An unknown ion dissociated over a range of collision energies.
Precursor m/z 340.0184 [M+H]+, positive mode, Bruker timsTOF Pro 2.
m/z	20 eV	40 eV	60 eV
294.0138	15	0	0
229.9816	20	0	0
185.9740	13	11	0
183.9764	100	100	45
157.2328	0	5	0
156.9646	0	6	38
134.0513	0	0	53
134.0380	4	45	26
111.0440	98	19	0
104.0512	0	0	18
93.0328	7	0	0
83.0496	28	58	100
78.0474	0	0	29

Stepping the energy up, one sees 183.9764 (C7H7BrN+) lose its lead to 83.0496 (C5H7O+).
FRAGMENTS: 294.0138 C13H13BrNO2+, 229.9816 C8H9BrNO2+, 183.9764 C7H7BrN+, 156.9646 C6H6Br+, 134.0380 C8H6O2+, 111.0440 C6H7O2+, 104.0512 C7H6N+, 83.0496 C5H7O+
FORMULA: C14H14BrNO4
SMILES: O=C(O)C(NC(=O)C1C2COCC21)c1ccccc1Br
